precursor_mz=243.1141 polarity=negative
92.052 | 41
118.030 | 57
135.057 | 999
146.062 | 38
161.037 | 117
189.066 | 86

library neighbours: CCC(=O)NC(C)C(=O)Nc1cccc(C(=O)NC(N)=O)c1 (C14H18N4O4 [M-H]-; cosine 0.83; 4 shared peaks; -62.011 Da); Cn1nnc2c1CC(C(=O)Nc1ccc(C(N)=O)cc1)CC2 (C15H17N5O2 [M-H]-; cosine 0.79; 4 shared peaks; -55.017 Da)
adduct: [M-H]-
formula: C14H16N2O2
fragments: 189.066 C10H9N2O2-; 161.037 C8H5N2O2-; 135.057 C7H7N2O-; 118.030 C7H4NO-; 92.052 C6H6N-
smiles: NC(=O)c1cccc(NC(=O)C2CC=CCC2)c1
name: 3-(cyclohex-3-ene-1-amido)benzamide
instrument: Bruker timsTOF Pro 2
collision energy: 40 eV
ccs: 161.3
